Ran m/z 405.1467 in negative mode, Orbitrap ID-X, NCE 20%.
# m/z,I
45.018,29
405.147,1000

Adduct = [M-H]-
Neutral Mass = 406.1542
Candidate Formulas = C24H18N6O (-0.6 ppm), C15H30Cl2F2N4S (+0.9 ppm), C21H27O6P (-1.4 ppm), C14H29Cl2FN4O4 (-2.5 ppm); 79 CHNOPSFCl formulas within 5 ppm
Formula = C24H18N6O
